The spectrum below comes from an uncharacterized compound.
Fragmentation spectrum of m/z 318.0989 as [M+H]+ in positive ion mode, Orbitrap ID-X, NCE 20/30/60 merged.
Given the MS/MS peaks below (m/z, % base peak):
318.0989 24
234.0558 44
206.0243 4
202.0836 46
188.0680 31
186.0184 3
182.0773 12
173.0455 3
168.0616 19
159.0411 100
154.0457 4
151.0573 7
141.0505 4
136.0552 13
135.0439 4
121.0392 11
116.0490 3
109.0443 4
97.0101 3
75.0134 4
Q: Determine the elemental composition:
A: C12H14F3N5S
Q: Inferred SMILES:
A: c1(SCCNCc2ccccc2C(F)(F)F)nnnn1C
Q: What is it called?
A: 2-[(1-methyl-1H-tetraazol-5-yl)sulfanyl]-N-[2-(trifluoromethyl)benzyl]ethanamine
